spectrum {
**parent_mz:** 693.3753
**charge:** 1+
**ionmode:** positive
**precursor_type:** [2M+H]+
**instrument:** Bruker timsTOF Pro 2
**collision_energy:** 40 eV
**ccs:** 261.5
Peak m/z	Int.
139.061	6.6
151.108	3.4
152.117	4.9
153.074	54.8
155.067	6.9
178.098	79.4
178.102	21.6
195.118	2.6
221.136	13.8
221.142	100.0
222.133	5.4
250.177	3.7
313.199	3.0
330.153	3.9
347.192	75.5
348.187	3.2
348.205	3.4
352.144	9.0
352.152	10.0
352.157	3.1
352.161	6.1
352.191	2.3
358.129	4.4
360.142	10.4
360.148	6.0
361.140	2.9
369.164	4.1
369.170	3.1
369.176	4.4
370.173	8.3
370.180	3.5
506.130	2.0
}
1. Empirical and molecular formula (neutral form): C18H26N4OS
2. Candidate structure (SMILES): CCc1sc(C(C)NC(=O)N2CCCc3c(cnn3C)C2)cc1C
3. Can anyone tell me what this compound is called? N-[1-(5-ethyl-4-methylthiophen-2-yl)ethyl]-1-methyl-1H,4H,5H,6H,7H,8H-pyrazolo[4,3-c]azepine-5-carboxamide
